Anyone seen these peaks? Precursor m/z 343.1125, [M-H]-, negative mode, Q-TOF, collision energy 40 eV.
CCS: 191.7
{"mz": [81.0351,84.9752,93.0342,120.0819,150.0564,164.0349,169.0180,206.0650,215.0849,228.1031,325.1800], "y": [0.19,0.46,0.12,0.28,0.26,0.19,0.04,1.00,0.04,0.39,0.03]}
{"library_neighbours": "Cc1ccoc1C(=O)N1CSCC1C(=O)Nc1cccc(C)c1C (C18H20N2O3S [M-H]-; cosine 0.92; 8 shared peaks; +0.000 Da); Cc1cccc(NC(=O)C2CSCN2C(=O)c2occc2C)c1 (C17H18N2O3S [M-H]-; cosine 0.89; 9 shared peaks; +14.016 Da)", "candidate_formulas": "C10H22ClFN6O2S (+0.1 ppm), C9H22FN6O3PS (+0.6 ppm), C18H20N2O3S (+0.9 ppm), C23H17FO2 (-4.3 ppm), C10H18F6N2O4 (+7.8 ppm); 81 CHNOPSFCl formulas within 10 ppm", "formula": "C18H20N2O3S", "fragments": "206.0650 C11H12NOS-; 164.0349 C8H6NO3-; 150.0564 C8H8NO2-; 120.0819 C8H10N-; 84.9752 C3HOS-", "name": "N-(2,4-dimethylphenyl)-3-(3-methylfuran-2-carbonyl)-1,3-thiazolidine-4-carboxamide", "smiles": "Cc1ccc(NC(=O)C2CSCN2C(=O)c2occc2C)c(C)c1"}
